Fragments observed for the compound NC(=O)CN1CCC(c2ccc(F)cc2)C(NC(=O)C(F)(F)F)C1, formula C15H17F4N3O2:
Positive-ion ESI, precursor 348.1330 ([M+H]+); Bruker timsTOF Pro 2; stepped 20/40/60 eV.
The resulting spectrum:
HIGH, > 30 %: 147.0610 [C10H8F+], 303.1119 [C14H15F4N2O+], 348.1336 [C15H18F4N3O2+]. MID, 5–30 %: 109.0453 [C7H6F+], 127.0548 [C10H7+], 133.0453 [C9H6F+], 146.0533, 161.0756 [C11H10F+], 162.0727 [C7H10F2NO+], 177.0953 [C11H12FN+], 190.1032 [C12H13FN+]. LOW, ≤ 5 %: 135.0610 [C9H8F+], 145.0453 [C10H6F+], 149.0765 [C10H10F+], 181.0586 [C6H8F3N2O+], 260.0698 [C12H10F4NO+].
CCS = 176.2
